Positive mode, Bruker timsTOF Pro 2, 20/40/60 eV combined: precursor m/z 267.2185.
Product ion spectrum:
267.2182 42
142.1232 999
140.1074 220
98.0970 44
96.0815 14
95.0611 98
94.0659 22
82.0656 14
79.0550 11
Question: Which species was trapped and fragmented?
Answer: [M+H]+
Question: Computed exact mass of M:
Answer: 266.2107
Question: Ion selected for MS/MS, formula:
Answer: C14H27N4O+
Question: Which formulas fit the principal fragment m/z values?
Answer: 142.1232 C8H16NO+, 140.1074 C8H14NO+, 98.0970 C6H12N+, 95.0611 C5H7N2+
Question: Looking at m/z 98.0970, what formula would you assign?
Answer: C6H12N+
Question: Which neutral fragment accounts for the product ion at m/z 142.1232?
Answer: C6H11N3
Question: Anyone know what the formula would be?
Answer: C14H26N4O
Question: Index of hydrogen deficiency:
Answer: 4
Question: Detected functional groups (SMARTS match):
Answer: alcohol, tertiary amine, piperidine, imidazole
Question: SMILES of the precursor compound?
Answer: CN(Cc1nccn1C)CC1CCN(CCO)CC1
